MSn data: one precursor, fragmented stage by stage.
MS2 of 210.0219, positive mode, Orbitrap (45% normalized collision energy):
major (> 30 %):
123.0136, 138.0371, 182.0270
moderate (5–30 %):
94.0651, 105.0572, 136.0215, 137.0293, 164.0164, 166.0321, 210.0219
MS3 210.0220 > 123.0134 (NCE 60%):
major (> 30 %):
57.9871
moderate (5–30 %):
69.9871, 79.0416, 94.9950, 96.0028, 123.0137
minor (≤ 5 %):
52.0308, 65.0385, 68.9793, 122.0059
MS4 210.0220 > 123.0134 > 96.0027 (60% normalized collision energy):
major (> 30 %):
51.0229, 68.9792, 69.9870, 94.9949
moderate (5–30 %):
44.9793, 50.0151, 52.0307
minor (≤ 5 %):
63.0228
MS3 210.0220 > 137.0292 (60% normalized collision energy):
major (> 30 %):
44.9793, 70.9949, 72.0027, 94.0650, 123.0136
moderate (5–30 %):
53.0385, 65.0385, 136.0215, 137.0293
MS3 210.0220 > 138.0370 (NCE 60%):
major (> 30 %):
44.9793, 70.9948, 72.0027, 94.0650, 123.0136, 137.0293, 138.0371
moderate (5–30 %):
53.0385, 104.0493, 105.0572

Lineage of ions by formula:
C9H8NO3S+ -(C3H3O3)-> C6H5NS+ -(CHN)-> C5H4S+
C9H8NO3S+ -(C2HO3)-> C7H7NS+
C9H8NO3S+ -(C2O3)-> C7H8NS+
Question: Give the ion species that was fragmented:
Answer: [M+H]+
Question: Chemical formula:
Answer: C9H7NO3S
Question: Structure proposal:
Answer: Cc1sc(-c2ccco2)nc1C(=O)O
